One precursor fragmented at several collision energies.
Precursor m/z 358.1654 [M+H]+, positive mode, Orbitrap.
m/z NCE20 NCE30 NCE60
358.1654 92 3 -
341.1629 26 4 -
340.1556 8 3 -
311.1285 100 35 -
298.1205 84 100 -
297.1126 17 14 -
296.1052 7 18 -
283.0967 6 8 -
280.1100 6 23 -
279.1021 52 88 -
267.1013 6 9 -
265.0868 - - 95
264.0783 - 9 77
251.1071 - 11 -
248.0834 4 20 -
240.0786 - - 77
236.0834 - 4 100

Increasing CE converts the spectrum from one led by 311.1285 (C19H19O4+) to one led by 236.0834 (C16H12O2+).
What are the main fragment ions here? 341.1629 C20H23NO4+, 311.1285 C19H19O4+, 298.1205 C18H18O4+, 297.1126 C18H17O4+, 296.1052 C18H16O4+, 280.1100 C18H16O3+, 279.1021 C18H15O3+, 265.0868 C17H13O3+. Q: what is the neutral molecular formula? C20H23NO5. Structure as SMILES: COc1cc2c(cc1O)CC1c3c(cc(OC)c(OC)c3-2)CC[N+]1(C)[O-]. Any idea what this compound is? Rogersine beta-N-oxide.
